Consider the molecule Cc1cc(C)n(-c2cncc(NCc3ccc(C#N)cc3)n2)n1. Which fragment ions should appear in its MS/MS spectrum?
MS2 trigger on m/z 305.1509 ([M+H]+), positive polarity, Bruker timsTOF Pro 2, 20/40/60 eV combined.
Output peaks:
89.039	12 [C7H5+]
97.076	6 [C5H9N2+]
108.069	8
116.050	38 [C8H6N+]
128.050	7
134.072	6
305.152	100 [C17H17N6+]
